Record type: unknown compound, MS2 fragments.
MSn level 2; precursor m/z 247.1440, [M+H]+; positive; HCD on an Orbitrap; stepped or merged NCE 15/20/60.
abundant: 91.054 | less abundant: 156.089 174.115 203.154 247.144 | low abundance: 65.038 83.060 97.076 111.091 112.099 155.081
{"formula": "C14H18N2O2", "smiles": "O=C(OCc1ccccc1)N1CCNC2(CC2)C1"}
